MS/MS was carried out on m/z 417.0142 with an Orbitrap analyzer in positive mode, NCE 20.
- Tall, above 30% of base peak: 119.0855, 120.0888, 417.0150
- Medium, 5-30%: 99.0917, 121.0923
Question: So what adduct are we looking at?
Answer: [M+H]+
Question: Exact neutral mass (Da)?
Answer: 416.0055
Question: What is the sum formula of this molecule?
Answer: C15H17IN2O2S
Question: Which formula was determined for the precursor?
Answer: C15H18IN2O2S+
Question: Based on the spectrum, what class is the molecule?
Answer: Benzenoids > Naphthalenes > Naphthalene sulfonic acids and derivatives
Question: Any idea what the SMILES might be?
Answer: O=S(=O)(c1cccc2c(I)cccc12)N1CCCNCC1
Question: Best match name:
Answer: ML-7
